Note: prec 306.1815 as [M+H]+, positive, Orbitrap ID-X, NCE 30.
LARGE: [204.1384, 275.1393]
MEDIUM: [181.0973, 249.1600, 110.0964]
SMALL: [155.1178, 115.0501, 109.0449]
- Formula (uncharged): C16H23N3O3
- Ion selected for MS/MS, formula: C16H24N3O3+
- Losses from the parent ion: CH5N (methylamine) to 275.1393
- Which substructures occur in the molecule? amide; imide; tertiary amine; urea; benzene ring; piperidine
- Inferred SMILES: CNC(=O)NC(=O)CN1CCC(COc2ccccc2)CC1
